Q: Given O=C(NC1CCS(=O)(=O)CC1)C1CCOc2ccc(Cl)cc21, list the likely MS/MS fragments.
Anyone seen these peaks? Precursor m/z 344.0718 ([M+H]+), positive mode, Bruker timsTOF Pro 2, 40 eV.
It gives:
strong (>30%): 167.0267 139.0320
medium (5-30%): 132.0579 103.0551
weak (<5%): 131.0500
Collision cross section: 177.6
